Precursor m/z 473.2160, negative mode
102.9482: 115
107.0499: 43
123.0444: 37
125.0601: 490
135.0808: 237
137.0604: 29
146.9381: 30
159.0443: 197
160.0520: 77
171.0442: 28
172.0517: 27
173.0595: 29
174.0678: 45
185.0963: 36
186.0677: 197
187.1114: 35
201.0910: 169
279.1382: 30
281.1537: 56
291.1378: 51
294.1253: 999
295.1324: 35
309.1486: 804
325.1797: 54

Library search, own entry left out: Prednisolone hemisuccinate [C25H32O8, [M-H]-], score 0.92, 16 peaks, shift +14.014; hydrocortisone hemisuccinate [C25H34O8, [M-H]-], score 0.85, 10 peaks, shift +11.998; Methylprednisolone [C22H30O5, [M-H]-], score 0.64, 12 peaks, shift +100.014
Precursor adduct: [M-H]-
Candidate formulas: C22H38F4O2S2 (-3.5 ppm), C21H39N4O2PS2 (-4.1 ppm), C26H34O8 (-4.4 ppm); 100 CHNOPSFCl formulas within 5 ppm
Top-ranked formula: C26H34O8
Identify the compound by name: Methylprednisolone hemisuccinate
Compound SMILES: C(CC(=O)O)C(=O)OCC(=O)C1(O)CCC2C3CC(C)C4=CC(=O)C=CC4(C)C3C(O)CC21C
Which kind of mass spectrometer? Orbitrap ID-X
Collision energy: NCE 60
